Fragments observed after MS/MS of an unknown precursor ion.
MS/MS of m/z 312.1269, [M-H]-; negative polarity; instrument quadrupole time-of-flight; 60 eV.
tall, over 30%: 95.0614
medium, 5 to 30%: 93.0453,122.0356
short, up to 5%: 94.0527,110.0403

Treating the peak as [M-H]- leaves a neutral of 312.1269 + 1.0073 = 313.1342 Da.
Mass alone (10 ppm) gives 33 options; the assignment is C16H16FN5O, error +0.9 ppm, RDBE 11.
Given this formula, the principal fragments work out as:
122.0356 C5H4N3O-, loss of C11H11FN2
95.0614 C5H7N2-, loss of C11H8FN3O
93.0453 C5H5N2-, loss of C11H10FN3O
Q: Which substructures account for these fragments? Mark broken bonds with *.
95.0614 *Cc1cc(C)[nH]n1
93.0453 *Cc1cc(C)[nH]n1
The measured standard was N-[1-(3-fluorophenyl)-5-methyl-1H-pyrazol-3-yl]-2-(5-methyl-1H-pyrazol-3-yl)acetamide (C16H16FN5O), SMILES Cc1cc(CC(=O)Nc2cc(C)n(-c3cccc(F)c3)n2)n[nH]1.
